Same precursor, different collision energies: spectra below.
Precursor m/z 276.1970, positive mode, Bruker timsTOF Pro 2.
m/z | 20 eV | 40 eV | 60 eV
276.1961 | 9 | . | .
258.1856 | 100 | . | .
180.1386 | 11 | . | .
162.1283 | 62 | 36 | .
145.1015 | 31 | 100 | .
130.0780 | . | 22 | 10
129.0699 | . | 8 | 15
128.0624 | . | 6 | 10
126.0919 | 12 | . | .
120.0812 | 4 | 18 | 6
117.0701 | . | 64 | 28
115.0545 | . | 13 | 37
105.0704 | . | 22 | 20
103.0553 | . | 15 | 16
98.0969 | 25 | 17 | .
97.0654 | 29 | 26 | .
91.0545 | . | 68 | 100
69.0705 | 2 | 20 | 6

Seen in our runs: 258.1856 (C17H24NO+) tops the low-energy scan, 91.0545 (C7H7+) tops the high-energy scan.
ADDUCT	[M+H]+
FRAGMENTS	258.1856 C17H24NO+; 180.1386 C11H18NO+; 162.1283 C11H16N+; 145.1015 C11H13+; 130.0780 C10H10+; 129.0699 C10H9+; 126.0919 C7H12NO+; 120.0812 C8H10N+
FORMULA	C17H25NO2
SMILES	c1cccc(C(CNC(=O)C2CCCC2)CC(C)O)c1
